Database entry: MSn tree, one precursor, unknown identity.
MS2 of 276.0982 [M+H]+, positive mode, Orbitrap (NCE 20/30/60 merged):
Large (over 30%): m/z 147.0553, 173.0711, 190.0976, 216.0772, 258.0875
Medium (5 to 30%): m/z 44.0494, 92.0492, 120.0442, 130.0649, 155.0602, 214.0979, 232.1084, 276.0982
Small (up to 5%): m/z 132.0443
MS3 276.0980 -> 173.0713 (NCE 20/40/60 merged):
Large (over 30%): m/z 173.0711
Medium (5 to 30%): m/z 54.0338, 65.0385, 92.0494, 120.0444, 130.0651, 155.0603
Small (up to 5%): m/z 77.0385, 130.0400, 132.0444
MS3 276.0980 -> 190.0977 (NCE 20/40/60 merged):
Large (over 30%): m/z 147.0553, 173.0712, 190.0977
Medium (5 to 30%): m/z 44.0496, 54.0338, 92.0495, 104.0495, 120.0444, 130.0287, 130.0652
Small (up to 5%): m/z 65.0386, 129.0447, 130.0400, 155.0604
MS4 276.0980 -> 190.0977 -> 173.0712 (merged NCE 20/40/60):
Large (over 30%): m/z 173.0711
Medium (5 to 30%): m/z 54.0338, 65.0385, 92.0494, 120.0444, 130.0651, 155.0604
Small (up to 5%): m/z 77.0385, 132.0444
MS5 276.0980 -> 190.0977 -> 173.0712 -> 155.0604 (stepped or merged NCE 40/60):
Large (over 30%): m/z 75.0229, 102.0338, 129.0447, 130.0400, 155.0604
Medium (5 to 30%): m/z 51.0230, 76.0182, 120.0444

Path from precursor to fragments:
C13H14N3O4+ -(C3H5NO3)-> C10H9N2O+
C13H14N3O4+ -(C3H2O3)-> C10H12N3O+ -(H3N)-> C10H9N2O+ -(H2O)-> C10H7N2+
- Elemental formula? C13H13N3O4
- Top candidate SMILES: CC(NC(=O)CC(=O)O)c1nc(=O)c2ccccc2[nH]1
